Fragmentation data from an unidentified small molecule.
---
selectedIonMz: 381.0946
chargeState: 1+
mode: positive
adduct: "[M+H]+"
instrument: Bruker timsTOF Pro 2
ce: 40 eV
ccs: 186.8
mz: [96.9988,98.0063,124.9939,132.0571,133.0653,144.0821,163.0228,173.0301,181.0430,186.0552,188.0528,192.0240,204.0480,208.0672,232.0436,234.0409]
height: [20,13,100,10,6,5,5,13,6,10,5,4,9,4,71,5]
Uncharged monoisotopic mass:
380.0864
What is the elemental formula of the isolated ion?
C17H21N2O4S2+
Which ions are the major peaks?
232.0436 C12H10NO2S+, 208.0672 C10H12N2OS+, 204.0480 C11H10NOS+, 188.0528 C11H10NS+, 181.0430 C8H9N2OS+, 124.9939 C5H3NOS+, 98.0063 C4H4NS+, 96.9988 C4H3NS+
Formula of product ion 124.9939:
C5H3NOS+
Lost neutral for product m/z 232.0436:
C5H11NO2S
Composition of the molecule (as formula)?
C17H20N2O4S2
RDBE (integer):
9
Contained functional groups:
amide, benzene ring, thiazole
Connectivity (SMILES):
c1cc(C)ccc1OCc1nc(C(=O)N(C)C2CCS(=O)(=O)C2)cs1
